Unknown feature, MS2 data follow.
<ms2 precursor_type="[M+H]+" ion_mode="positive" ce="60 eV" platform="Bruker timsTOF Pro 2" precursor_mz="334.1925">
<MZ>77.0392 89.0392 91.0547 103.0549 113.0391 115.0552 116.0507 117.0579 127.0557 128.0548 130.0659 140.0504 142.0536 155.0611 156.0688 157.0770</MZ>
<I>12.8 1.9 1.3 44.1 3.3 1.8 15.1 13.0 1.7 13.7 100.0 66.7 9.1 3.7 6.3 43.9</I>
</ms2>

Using [M+H]+, the arithmetic 334.1925 - 1.0073 gives 333.1852 Da for M.
formula_candidates=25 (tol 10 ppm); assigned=C21H23N3O; error=+3.3 ppm; rdbe=12
Fragment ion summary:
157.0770 C10H9N2+, loss of C11H15NO
142.0536 C9H6N2+, loss of C12H18NO
140.0504 C10H6N+, loss of C11H18N2O
130.0659 C9H8N+, loss of C12H16N2O
117.0579 C8H7N+, loss of C13H17N2O
103.0549 C8H7+, loss of C13H17N3O
77.0392 C6H5+, loss of C15H19N3O; phenyl
Bond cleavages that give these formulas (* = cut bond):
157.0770 *Cc1c[nH]nc1-c1ccccc1
142.0536 *c1c[nH]nc1-c1ccccc1
Confirmed: c1ccc(-c2n[nH]cc2CNCC2CCOC2c2ccccc2)cc1 (C21H23N3O).
